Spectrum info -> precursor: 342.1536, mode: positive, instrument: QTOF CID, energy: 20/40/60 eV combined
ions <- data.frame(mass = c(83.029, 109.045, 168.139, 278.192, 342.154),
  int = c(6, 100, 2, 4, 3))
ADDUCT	[M+H]+
CANDIDATE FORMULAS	C17H24FNO3S (+0.7 ppm), C14H22F3NO5 (+3.9 ppm), C15H23F4NOS (+7.8 ppm), C12H22ClF2N5O2 (+9.7 ppm), C12H22F3N5OS (-9.9 ppm); 44 CHNOPSFCl formulas within 10 ppm
FORMULA	C17H24FNO3S
PRECURSOR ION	C17H25FNO3S+
DIAGNOSTIC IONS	109.045 = fluorobenzyl
SMILES	CC(C(=O)NCC1CCCCC1)S(=O)(=O)Cc1ccc(F)cc1
NAME	N-(cyclohexylmethyl)-2-[(4-fluorophenyl)methanesulfonyl]propanamide
